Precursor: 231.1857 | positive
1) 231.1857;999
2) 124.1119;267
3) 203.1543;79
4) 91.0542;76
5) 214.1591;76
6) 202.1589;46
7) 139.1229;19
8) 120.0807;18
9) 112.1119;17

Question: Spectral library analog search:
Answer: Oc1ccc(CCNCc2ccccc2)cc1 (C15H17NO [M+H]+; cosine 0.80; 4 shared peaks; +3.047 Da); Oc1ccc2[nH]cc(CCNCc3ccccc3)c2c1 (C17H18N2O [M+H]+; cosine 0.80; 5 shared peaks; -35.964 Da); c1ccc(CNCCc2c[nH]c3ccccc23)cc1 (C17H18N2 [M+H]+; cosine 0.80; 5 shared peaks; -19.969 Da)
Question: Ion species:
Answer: [M+H]+
Question: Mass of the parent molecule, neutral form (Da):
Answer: 230.1783
Question: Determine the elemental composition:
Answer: C15H22N2
Question: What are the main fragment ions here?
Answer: 203.1543 C13H19N2+; 124.1119 C8H14N+; 91.0542 C7H7+
Question: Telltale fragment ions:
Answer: 91.0542 = benzyl/tropylium
Question: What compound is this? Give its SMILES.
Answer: c1ccc(CN2CCCCC23CCNC3)cc1
Question: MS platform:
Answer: Orbitrap ID-X
Question: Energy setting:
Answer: NCE 20
